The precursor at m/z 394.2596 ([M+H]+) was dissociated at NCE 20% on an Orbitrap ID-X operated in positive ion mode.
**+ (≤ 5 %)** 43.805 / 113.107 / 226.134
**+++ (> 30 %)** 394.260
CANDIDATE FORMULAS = C23H31N5O (-1.4 ppm), C15H33ClFN9 (-2.1 ppm), C20H37F2NO2S (+2.6 ppm), C20H40FNOS2 (-3.1 ppm), C16H36N5O4P (+4.7 ppm); 13 CHNOPSFCl formulas within 5 ppm
FORMULA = C23H31N5O
FRAGMENTS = 226.134 C14H16N3+
SMILES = CN1CCN(CC#CCOC2CCN(c3nc4c(cc3C#N)CCC4)CC2)CC1
